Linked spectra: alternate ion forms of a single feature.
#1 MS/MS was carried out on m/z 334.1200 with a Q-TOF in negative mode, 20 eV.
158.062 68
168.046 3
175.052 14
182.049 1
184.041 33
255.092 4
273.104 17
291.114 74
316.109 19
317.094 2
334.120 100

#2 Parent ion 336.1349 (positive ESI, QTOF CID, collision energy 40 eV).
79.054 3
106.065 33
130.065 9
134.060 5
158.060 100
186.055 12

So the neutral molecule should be 335.1273 from 334.1200 as [M-H]-; 335.1276 from 336.1349 as [M+H]+.
Formula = C19H17N3O3
Fragments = from the [M+H]+ precursor, 186.055 C11H8NO2+, 158.060 C10H8NO+, 134.060 C8H8NO+, 130.065 C9H8N+, 106.065 C7H8N+
Smiles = NC(=O)C(NC(=O)Cc1cc2ccccc2[nH]c1=O)c1ccccc1
